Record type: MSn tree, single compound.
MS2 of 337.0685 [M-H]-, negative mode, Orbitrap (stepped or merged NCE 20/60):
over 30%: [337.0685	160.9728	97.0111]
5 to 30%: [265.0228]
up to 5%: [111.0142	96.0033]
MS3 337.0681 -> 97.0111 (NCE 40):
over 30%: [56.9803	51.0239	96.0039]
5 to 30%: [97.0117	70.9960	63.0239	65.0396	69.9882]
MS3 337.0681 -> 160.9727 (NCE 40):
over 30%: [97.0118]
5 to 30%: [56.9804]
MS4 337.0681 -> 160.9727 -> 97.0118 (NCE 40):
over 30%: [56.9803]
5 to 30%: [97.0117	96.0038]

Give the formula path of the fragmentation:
C15H17N2O3S2- -(C10H12N2O3S)-> C5H5S-
C15H17N2O3S2- -(C10H12N2O)-> C5H5O2S2- -(O2S)-> C5H5S-
FORMULA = C15H18N2O3S2
SMILES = Cc1ccc(S(=O)(=O)Nc2ccc(CC(=O)N(C)C)cc2)s1
